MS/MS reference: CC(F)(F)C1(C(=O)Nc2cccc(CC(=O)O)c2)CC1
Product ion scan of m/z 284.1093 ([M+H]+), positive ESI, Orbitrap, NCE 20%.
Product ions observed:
strong (>30%): 218.0974 238.1037 244.0966 264.1029
medium (5-30%): 198.0911 216.1019 236.1080 256.1142
